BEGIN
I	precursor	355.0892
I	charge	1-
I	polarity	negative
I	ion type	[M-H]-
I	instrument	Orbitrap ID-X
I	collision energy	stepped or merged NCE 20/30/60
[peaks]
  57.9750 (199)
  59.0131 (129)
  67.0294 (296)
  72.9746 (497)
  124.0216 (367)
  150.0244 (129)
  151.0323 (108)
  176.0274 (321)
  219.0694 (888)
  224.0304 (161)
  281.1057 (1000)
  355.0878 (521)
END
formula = C14H20N4O3S2
smiles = Cc1sc2nc(SCC(=O)NCCOCCO)nc(N)c2c1C
